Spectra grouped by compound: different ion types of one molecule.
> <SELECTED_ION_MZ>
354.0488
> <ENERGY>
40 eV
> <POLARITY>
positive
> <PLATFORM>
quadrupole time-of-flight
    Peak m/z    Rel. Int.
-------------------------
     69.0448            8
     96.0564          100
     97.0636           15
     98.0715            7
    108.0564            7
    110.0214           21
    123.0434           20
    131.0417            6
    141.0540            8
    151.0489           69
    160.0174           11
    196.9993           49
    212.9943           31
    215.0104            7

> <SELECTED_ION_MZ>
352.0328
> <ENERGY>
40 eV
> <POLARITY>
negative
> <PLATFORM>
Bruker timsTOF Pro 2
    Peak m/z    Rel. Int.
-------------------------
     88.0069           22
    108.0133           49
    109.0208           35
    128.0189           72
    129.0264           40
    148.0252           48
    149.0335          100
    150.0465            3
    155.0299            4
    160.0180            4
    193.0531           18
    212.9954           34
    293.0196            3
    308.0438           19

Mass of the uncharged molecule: 353.0415 from 354.0488 as [M+H]+; 353.0401 from 352.0328 as [M-H]-.
Formula: C10H10F3N5O4S
Fragments: from the [M-H]- precursor, 212.9954 C5H4F3N2O2S-, 149.0335 C5H4F3N2-, 129.0264 C5H3F2N2-, 109.0208 C5H2FN2-, 88.0069 C5N2-
Smiles: Cn1ncc(NS(=O)(=O)c2cnn(CC(F)(F)F)c2)c1C(=O)O
Name: 1-methyl-4-[1-(2,2,2-trifluoroethyl)-1H-pyrazole-4-sulfonamido]-1H-pyrazole-5-carboxylic acid
